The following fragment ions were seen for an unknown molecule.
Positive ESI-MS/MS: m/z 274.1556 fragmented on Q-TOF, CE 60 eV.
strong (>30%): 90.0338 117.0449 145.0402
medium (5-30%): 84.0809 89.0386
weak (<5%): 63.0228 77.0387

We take [M+H]+, so the intact neutral weighs 274.1556 - 1.0073 = 273.1483 Da.
10 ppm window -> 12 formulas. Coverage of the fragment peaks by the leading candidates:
C8H19N9S -0.3 ppm, 84%
C15H19N3O2 +2.2 ppm, 100%
C8H16FN9O +7.8 ppm, 56%
In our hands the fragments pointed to C15H19N3O2: +2.2 ppm, RDBE 8.
Taking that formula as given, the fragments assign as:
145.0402 C8H5N2O+, loss of C7H15NO
117.0449 C7H5N2+, loss of C8H15NO2
90.0338 C6H4N+, loss of C9H16N2O2
84.0809 C5H10N+, loss of C10H10N2O2; tetrahydropyridinium (piperidine type)
63.0228 C5H3+, loss of C10H17N3O2
Fragment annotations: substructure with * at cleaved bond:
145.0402 *C(=O)c1n[nH]c2ccccc12
117.0449 *c1n[nH]c2ccccc12
84.0809 *C1CCCN(*)C1
The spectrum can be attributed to 3-(3-ethoxypiperidine-1-carbonyl)-1H-indazole, C15H19N3O2, CCOC1CCCN(C(=O)c2n[nH]c3ccccc23)C1.
